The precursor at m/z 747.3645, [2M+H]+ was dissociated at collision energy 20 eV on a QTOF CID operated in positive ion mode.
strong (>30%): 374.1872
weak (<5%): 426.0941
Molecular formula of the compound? C23H23N3O2. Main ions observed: 374.1872 C23H24N3O2+.
